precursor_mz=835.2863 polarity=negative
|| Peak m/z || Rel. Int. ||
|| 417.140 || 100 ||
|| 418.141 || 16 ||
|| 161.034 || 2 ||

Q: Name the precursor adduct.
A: [2M-H]-
Q: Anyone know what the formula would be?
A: C23H22N4O2S
Q: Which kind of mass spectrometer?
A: Bruker timsTOF Pro 2
Q: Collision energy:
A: 20/40/60 eV combined
Q: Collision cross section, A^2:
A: 293.2
